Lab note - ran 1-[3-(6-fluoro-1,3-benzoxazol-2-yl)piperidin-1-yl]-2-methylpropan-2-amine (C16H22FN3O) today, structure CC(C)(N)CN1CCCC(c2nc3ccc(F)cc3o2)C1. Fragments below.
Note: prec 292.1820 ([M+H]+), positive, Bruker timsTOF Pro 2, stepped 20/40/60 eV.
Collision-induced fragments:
Product m/z = 292.183; 275.156; 221.109; 192.082; 164.051; 150.036; 138.128; 98.097
Relative intensity = 41; 100; 15; 11; 17; 7; 6; 32
CCS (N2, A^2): 166.2
